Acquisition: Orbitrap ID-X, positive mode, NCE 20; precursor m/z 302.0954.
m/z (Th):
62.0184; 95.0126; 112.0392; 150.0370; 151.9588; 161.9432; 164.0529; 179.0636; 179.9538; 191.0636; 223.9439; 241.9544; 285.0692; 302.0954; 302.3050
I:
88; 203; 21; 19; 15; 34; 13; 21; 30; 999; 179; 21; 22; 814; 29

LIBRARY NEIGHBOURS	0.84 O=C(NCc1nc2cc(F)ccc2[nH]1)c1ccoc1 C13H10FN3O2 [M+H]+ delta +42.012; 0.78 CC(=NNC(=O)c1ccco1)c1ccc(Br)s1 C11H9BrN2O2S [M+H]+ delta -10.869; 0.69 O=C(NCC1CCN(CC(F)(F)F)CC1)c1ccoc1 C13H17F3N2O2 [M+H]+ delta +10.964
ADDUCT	[M+H]+
CANDIDATE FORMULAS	C12H19ClF3NS (+0.8 ppm), C15H15N3O2S (-1.2 ppm), C10H15F4N3OS (+3.1 ppm); 22 CHNOPSFCl formulas within 5 ppm
FORMULA	C15H15N3O2S
GROUPS	amide; furan; thiophene; pyrazole
SMILES	Cn1cc(-c2ccc(CCNC(=O)c3ccoc3)s2)cn1
